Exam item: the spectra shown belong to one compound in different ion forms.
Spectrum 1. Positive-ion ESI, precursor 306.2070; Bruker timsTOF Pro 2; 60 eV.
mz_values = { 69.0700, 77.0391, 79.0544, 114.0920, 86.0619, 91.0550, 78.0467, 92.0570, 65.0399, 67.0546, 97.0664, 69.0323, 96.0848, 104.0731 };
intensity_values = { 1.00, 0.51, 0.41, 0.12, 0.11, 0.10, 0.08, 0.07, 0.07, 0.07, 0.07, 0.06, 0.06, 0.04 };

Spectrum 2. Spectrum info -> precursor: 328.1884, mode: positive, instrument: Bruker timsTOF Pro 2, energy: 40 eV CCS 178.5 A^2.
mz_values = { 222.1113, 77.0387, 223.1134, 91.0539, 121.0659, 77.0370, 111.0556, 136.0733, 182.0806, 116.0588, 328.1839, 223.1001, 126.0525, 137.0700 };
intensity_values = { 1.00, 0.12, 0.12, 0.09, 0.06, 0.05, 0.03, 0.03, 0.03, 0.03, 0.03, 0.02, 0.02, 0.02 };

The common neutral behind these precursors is 305.1997 from 306.2070 as [M+H]+, 305.1992 from 328.1884 as [M+Na]+.
{"formula": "C18H27NO3", "fragments": "from the [M+Na]+ precursor, 222.1113 C12H16NO3+, 121.0659 C8H9O+, 91.0539 C7H7+, 77.0387 C6H5+", "smiles": "O=C(NC(C)CC(=O)OCC1(CC#C)CCC1)C1CCCC1"}
